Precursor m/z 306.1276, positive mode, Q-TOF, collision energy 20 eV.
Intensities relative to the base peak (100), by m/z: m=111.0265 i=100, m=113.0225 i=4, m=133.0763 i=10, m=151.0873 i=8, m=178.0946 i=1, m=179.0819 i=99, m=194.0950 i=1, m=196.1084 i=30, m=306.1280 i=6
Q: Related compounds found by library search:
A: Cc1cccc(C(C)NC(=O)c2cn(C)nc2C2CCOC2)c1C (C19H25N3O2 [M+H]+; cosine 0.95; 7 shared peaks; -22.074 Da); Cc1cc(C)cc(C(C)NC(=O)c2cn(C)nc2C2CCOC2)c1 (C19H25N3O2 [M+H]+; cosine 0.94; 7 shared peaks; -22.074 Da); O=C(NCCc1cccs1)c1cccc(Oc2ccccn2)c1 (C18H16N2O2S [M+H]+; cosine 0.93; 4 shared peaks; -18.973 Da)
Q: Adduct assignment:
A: [M+H]+
Q: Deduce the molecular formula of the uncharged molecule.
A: C15H19N3O2S
Q: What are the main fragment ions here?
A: 196.1084 C9H14N3O2+; 179.0819 C9H11N2O2+; 151.0873 C8H11N2O+; 133.0763 C8H9N2+; 111.0265 C6H7S+
Q: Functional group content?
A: amide; thiophene; pyrazole
Q: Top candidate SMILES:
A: CC(NC(=O)c1cn(C)nc1C1CCOC1)c1cccs1
